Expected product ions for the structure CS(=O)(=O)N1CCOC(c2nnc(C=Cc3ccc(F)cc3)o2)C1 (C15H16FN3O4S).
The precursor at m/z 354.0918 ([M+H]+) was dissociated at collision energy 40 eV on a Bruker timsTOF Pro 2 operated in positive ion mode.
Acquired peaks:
pico m/z 72.045, int. 92.9; pico m/z 84.045, int. 81.2; pico m/z 114.055, int. 11.8
pico m/z 146.041, int. 33.9; pico m/z 149.040, int. 39.4; pico m/z 150.022, int. 99.5
pico m/z 164.038, int. 14.8; pico m/z 175.068, int. 10.9; pico m/z 191.062, int. 38.6
pico m/z 217.077, int. 25.9; pico m/z 242.073, int. 28.8; pico m/z 244.088, int. 100.0
pico m/z 256.090, int. 24.7; pico m/z 274.099, int. 38.1
Collision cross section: 181.0
